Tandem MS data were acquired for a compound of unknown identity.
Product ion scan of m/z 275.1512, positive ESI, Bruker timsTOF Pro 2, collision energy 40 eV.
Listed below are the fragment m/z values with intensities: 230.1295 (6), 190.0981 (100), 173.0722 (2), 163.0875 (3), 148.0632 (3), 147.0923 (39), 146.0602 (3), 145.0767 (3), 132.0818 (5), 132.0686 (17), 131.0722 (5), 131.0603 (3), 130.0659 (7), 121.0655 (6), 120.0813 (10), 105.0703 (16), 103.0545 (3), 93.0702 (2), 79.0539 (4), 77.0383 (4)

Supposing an [M+H]+ ion, M works out to 275.1512 - 1.0073 = 274.1439 Da.
14 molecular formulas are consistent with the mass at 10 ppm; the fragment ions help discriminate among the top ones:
C14H18N4O2 +3.5 ppm, 98%
C9H19ClN8 +6.6 ppm, 61%
C9H18F4N4O +8.2 ppm, 44%
Fragment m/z 230.1295 (C13H16N3O+) is derivable from C14H18N4O2 only; C9H19ClN8 lacks the atoms for it.
Of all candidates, C14H18N4O2 explains the product ions best (+3.5 ppm, RDBE 8).
Going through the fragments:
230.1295 C13H16N3O+, loss of formamide (or NH3 + CO) (CH3NO)
190.0981 C10H12N3O+, loss of C4H7NO
105.0703 C8H9+, loss of C6H10N4O2
103.0545 C8H7+, loss of C6H12N4O2
77.0383 C6H5+, loss of C8H14N4O2; phenyl
Substructures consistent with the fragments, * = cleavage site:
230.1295 *C(CC)n1c(=O)ncn1-c1cc(C)ccc1C
190.0981 *n1c(=O)ncn1-c1cc(C)ccc1C
105.0703 *c1cc(C)ccc1C
103.0545 *c1cc(C)ccc1C
The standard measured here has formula C14H18N4O2 and structure CCC(C(N)=O)n1c(=O)ncn1-c1cc(C)ccc1C.
